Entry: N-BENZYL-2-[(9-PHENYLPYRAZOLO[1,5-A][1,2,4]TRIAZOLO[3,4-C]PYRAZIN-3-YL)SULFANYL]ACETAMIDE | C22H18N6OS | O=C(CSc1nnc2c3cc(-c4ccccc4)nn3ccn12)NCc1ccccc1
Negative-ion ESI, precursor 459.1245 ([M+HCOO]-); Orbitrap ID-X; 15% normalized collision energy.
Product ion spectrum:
+++ (over 30%)	178.032 413.118
++ (5 to 30%)	339.135 41.998
+ (up to 5%)	44.998
